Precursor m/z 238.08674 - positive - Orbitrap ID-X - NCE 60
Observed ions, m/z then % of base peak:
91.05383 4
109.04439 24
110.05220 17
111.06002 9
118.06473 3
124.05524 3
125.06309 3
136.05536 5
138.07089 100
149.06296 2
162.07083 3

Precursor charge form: [M+H]+. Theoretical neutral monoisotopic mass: 237.0801. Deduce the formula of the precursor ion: C12H13FNO3+. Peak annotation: 138.07089 C8H9FN+, 110.05220 C7H7F+, 109.04439 C7H6F+. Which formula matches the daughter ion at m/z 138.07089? C8H9FN+. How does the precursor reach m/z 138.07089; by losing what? C4H4O3. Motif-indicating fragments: 109.04439 = fluorobenzyl. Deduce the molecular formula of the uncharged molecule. C12H12FNO3. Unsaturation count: 7. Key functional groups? carboxylic acid; lactam; benzene ring; aryl fluoride. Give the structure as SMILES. O=C1CC(C(=O)O)CN1c1ccc(F)c(C)c1. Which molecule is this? 1-(4-fluoro-3-methylphenyl)-5-oxopyrrolidine-3-carboxylic acid.
